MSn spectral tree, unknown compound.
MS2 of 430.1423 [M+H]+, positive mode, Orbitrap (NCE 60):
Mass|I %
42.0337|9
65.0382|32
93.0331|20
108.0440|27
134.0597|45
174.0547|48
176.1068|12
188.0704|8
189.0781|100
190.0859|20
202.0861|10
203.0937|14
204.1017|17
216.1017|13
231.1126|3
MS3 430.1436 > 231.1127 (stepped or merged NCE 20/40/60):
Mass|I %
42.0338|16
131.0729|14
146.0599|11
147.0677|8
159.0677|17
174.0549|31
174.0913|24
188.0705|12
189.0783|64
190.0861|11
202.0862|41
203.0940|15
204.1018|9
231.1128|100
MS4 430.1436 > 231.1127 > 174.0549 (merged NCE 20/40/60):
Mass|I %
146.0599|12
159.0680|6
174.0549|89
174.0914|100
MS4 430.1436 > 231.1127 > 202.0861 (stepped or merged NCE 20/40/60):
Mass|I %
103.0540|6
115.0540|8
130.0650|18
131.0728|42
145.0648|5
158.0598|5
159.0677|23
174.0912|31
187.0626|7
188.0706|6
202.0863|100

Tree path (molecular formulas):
C21H24N3O5S+ -(C8H9NO3S)-> C13H15N2O2+ -(C3H7N)-> C10H8NO2+
C21H24N3O5S+ -(C8H9NO3S)-> C13H15N2O2+ -(CH3N)-> C12H12NO2+
MolecularFormula: C21H23N3O5S. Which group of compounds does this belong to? Benzenoids > Benzene and substituted derivatives. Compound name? N-[4-({5-METHOXY-1-METHYL-2-OXO-1,2-DIHYDROSPIRO[INDOLE-3,3'-PYRROLIDIN]-1'-YL}SULFONYL)PHENYL]ACETAMIDE. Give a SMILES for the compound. COc1ccc2c(c1)C1(CCN(S(=O)(=O)c3ccc(NC(C)=O)cc3)C1)C(=O)N2C.
